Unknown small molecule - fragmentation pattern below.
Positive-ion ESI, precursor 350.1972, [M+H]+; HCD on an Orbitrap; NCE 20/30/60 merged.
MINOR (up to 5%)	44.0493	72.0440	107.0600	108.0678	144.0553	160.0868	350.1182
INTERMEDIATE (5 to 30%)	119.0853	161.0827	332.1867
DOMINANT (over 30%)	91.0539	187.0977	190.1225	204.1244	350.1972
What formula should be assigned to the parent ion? C20H24N5O+. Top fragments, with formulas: 204.1244 C10H14N5+; 187.0977 C10H11N4+; 91.0539 C7H7+. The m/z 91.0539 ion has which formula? C7H7+. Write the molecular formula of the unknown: C20H23N5O. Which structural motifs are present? amide; benzene ring. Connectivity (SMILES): CCC(C(=O)NCCNc1ccc(-n2cccc2)nn1)c1ccccc1.
